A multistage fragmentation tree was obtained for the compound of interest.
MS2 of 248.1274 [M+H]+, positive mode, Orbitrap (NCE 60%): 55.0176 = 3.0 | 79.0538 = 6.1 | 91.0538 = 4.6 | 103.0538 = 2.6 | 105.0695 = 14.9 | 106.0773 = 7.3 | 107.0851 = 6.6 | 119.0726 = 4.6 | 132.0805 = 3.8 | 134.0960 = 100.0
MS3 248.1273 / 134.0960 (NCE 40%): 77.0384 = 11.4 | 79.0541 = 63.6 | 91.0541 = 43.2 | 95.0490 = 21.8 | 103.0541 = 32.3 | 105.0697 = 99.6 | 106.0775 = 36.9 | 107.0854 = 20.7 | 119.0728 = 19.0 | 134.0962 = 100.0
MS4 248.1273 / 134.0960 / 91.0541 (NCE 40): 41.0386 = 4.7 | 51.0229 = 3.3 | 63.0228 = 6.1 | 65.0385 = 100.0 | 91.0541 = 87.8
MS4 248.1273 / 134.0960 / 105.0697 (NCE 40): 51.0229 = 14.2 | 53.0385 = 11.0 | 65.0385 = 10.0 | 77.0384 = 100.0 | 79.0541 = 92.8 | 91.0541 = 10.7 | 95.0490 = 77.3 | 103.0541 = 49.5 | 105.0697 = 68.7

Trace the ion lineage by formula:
C14H18NO3+, minus C5H6O3 gives C9H12N+, minus C2H5N gives C7H7+
C14H18NO3+, minus C5H6O3 gives C9H12N+, minus CH3N gives C8H9+
{"formula": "C14H17NO3", "smiles": "Cc1ccc(N2CC(C(=O)O)CCC2=O)cc1C"}
